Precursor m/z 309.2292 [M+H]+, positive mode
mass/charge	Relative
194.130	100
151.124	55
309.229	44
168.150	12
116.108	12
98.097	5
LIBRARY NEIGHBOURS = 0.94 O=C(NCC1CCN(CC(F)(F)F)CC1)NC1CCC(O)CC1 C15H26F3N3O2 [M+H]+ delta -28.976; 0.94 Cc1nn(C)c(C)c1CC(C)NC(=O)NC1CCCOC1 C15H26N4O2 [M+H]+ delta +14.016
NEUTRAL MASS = 308.2212
CANDIDATE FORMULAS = C16H28N4O2 (+2.3 ppm), C15H33ClN2O2 (-3.7 ppm), C15H32O6 (+6.6 ppm); 10 CHNOPSFCl formulas within 10 ppm
FORMULA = C16H28N4O2
FRAGMENTS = 194.130 C10H16N3O+; 168.150 C9H18N3+; 151.124 C9H15N2+
GROUPS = alcohol, urea, pyrazole
SMILES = Cc1nn(C)c(C)c1CC(C)NC(=O)NC1CCCCC1O
INSTRUMENT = Bruker timsTOF Pro 2
COLLISION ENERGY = 20 eV
CCS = 171.2
